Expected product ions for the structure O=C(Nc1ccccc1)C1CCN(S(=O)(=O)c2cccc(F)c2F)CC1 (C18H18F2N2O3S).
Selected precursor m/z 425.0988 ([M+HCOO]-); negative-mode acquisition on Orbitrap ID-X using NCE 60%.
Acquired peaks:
44.9980 11 | 50.0034 2 (C3N-) | 57.9756 10 (CNS-) | 77.9655 39 (NO2S-) | 92.0507 8 (C6H6N-) | 93.0147 2 (C6H2F-) | 95.0304 2 (C6H4F-) | 113.0211 47 (C6H3F2-) | 128.0320 28 | 158.9926 3 (C6H4FO2S-)
171.9879 28 (C6H3FNO2S-) | 176.9833 3 | 191.9942 100
